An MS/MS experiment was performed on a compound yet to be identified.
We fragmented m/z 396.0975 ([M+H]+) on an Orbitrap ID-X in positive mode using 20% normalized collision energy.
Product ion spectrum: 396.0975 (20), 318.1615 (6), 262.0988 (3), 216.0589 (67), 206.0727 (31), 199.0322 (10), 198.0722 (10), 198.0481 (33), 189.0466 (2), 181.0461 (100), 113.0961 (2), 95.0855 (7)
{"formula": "C20H17ClF3NO2", "groups": "amide, benzene ring, aryl fluoride, aryl chloride", "smiles": "Fc1cccc(F)c1C1CC1C(=O)NC1CCOC1c1ccc(Cl)c(F)c1"}
